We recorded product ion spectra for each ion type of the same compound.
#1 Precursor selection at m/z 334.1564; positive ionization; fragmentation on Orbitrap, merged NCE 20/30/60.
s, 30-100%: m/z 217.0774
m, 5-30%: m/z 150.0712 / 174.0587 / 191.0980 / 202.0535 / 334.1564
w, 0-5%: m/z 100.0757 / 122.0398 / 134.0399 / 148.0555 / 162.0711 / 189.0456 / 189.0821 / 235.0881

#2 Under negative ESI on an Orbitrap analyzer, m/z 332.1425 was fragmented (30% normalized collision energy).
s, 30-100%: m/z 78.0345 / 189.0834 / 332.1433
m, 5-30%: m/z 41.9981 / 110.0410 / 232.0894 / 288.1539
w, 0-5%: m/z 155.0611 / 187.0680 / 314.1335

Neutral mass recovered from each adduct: 333.1491 from 334.1564 as [M+H]+, 333.1498 from 332.1425 as [M-H]-.
FORMULA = C17H20FN3O3
FRAGMENTS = from the [M-H]- precursor, 314.1335 C17H17FN3O2-, 288.1539 C16H19FN3O-, 232.0894 C12H11FN3O-, 189.0834 C11H10FN2-, 41.9981 CNO-
SMILES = CCc1c(C(=O)NCC(C)CC(=O)O)cnn1-c1ccc(F)cc1
